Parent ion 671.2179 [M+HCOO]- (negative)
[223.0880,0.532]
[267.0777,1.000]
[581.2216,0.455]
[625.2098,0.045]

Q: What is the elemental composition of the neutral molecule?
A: C31H32F2N4O8
Q: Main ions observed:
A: 625.2098 C31H31F2N4O8-, 581.2216 C30H31F2N4O6-, 267.0777 C15H11N2O3-, 223.0880 C14H11N2O-
Q: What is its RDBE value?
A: 17
Q: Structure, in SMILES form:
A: CC(=O)NCC1CN(c2ccc(OCC3(O)CCN(c4cc5c(cc4F)c(=O)c(C(=O)O)cn5C4CC4)CC3)c(F)c2)C(=O)O1
Q: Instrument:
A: Orbitrap ID-X
Q: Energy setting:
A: NCE 20%
